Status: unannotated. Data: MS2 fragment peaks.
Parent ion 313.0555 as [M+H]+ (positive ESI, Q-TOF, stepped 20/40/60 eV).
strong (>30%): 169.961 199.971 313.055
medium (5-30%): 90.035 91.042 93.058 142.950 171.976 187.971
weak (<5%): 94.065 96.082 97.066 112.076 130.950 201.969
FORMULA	C13H17BrN2O2
SMILES	COc1ncc(Br)cc1CN1CC2C(CO)C2C1
